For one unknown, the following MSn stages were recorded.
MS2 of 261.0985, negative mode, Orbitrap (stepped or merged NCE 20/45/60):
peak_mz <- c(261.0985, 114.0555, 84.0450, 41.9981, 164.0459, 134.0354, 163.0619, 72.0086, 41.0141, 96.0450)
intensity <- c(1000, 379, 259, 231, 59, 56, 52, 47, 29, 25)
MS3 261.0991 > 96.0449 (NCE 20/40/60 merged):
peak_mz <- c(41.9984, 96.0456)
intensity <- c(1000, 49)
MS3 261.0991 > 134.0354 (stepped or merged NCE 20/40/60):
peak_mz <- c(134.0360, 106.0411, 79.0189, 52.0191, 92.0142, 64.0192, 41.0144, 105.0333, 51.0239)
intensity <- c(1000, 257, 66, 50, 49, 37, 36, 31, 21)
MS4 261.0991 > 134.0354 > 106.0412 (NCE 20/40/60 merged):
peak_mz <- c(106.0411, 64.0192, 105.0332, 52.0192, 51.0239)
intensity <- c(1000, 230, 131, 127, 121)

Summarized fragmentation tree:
C12H13N4O3- -(C7H7N3O2)-> C5H6NO-
C12H13N4O3- -(C6H9NO2)-> C6H4N3O- -(CO)-> C5H4N3-
1. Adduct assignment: [M-H]-
2. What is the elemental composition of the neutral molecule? C12H14N4O3
3. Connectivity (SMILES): O=C(NCc1nc(-c2ccco2)n[nH]1)C1CCCO1
